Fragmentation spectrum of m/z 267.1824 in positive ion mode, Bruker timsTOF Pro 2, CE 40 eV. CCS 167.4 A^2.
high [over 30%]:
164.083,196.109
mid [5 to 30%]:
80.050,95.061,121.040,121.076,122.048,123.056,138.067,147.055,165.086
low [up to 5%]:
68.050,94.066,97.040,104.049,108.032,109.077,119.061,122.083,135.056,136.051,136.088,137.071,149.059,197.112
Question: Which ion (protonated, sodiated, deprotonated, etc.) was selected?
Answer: [M+H]+
Question: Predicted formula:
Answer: C13H22N4O2
Question: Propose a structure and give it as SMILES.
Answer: COCCn1nc(C)c(NC(=O)N2CC(C)C2)c1C
Question: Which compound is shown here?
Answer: N-[1-(2-methoxyethyl)-3,5-dimethyl-1H-pyrazol-4-yl]-3-methylazetidine-1-carboxamide
